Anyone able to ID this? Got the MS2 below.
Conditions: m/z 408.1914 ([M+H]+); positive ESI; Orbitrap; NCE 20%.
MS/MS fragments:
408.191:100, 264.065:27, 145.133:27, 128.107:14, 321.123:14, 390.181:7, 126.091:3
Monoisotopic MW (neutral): 407.1845
Best-matching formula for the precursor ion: C23H26N3O4+
Interpreted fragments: 390.181 C23H24N3O3+, 321.123 C19H17N2O3+, 264.065 C16H10NO3+, 145.133 C7H17N2O+, 128.107 C7H14NO+
Ion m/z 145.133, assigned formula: C7H17N2O+
Which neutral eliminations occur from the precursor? H2O (water) to 390.181; C4H9NO (morpholine) to 321.123
Give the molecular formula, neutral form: C23H25N3O4
From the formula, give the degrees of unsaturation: 13
Functional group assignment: amide, tertiary amine, benzene ring, morpholine, furan
Candidate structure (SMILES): O=C(Nc1ccccc1C(=O)NCCCN1CCOCC1)c1cc2ccccc2o1
